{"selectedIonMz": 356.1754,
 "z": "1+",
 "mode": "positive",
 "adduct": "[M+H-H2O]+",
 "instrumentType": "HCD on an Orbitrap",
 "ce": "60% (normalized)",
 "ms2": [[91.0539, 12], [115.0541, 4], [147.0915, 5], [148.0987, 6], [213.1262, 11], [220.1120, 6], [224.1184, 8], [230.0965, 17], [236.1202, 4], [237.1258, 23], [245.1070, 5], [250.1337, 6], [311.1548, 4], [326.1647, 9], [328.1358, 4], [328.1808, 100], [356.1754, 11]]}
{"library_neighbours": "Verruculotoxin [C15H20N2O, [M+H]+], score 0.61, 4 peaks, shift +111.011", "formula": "C23H23N3O2", "neutral_losses": "CO (carbon monoxide) to 328.1808, CH2O (formaldehyde) to 326.1647", "smiles": "O=C(CCC(=O)c1ccccc1)Nc1ccccc1-c1cn2c(n1)CCCC2"}
